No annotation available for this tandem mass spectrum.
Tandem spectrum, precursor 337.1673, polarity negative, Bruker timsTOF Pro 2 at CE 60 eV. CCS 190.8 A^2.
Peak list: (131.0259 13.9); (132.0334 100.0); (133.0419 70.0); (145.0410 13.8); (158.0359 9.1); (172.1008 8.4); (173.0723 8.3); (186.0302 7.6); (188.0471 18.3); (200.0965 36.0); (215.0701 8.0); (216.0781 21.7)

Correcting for [M-H]-, the parent compound comes out at 337.1673 + 1.0073 = 338.1746 Da.
Mass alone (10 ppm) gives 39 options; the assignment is C19H22N4O2, error +0.9 ppm, RDBE 11.
Explained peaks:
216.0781 C11H10N3O2-, loss of C8H11N
200.0965 C12H12N2O-, loss of C7H9N2O
172.1008 C11H12N2-, loss of C8H9N2O2
145.0410 C8H5N2O-, loss of C11H16N2O
133.0419 C7H5N2O-, loss of C12H16N2O
132.0334 C7H4N2O-, loss of C12H17N2O
131.0259 C7H3N2O-, loss of C12H18N2O
Each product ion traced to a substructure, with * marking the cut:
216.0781 *N(C(=O)c1ccc2c(c1)[nH]c(=O)n2*)C1CC1
200.0965 *c1ccc2c(c1)[nH]c(=O)n2C1CCCC1
133.0419 *c1ccc2c(c1)[nH]c(=O)n2*
132.0334 *c1ccc2c(c1)[nH]c(=O)n2*
Identity: N-(2-cyanoethyl)-1-cyclopentyl-N-cyclopropyl-2-oxo-2,3-dihydro-1H-1,3-benzodiazole-5-carboxamide, C19H22N4O2, structure N#CCCN(C(=O)c1ccc2c(c1)[nH]c(=O)n2C1CCCC1)C1CC1.
